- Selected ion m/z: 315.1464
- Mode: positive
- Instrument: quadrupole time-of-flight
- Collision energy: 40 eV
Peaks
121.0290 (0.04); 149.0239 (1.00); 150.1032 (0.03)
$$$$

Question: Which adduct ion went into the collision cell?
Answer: [M+H]+
Question: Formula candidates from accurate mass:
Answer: C16H18N4O3 (+3.9 ppm), C14H20F2N4S (+4.6 ppm), C16H26O2S2 (+5.4 ppm); 40 CHNOPSFCl formulas within 10 ppm
Question: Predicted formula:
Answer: C16H18N4O3
Question: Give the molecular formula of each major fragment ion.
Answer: 149.0239 C8H5O3+, 121.0290 C7H5O2+
Question: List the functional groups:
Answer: amide; benzene ring; piperidine
Question: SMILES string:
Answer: Cc1nc(C2CCCCN2C(=O)c2cccc3c2OCO3)n[nH]1
Question: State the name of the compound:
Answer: 1-(1,3-dioxaindane-4-carbonyl)-2-(5-methyl-1H-1,2,4-triazol-3-yl)piperidine
